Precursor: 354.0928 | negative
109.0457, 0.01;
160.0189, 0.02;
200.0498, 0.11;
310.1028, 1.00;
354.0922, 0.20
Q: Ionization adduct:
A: [M-H]-
Q: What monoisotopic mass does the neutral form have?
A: 355.1002
Q: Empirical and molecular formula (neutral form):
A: C15H18FN3O4S
Q: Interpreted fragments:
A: 310.1028 C14H17FN3O2S-; 200.0498 C7H10N3O2S-
Q: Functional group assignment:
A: carboxylic acid; sulfonamide; benzene ring; pyrazole; aryl fluoride
Q: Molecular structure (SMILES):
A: CCC(Cc1ccc(F)cc1)NS(=O)(=O)c1c(C(=O)O)cnn1C
Q: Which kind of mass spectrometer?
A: Bruker timsTOF Pro 2
Q: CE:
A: 20 eV
Q: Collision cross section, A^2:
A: 173.9
